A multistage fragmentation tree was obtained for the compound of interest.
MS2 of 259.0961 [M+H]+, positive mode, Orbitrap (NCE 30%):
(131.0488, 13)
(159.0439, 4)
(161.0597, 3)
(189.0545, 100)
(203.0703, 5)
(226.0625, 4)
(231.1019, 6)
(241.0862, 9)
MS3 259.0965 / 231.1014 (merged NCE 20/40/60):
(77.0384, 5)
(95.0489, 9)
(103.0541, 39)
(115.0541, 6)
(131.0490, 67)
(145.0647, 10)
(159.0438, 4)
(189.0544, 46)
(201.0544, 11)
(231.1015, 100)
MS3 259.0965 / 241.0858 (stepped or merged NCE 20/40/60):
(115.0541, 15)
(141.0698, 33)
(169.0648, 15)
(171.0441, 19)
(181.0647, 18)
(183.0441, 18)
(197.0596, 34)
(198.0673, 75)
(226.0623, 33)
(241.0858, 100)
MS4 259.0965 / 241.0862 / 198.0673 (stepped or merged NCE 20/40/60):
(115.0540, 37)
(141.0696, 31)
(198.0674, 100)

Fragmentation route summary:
C15H15O4+, minus CO gives C14H15O3+
C15H15O4+, minus H2O gives C15H13O3+, minus C2H3O gives C13H10O2+
1. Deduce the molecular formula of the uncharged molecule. C15H14O4
2. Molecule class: Phenylpropanoids and polyketides > Coumarins and derivatives
3. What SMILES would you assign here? C=C(C)C(=O)Cc1c(OC)ccc2ccc(=O)oc12
4. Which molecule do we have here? Murrayone
5. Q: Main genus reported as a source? Murraya
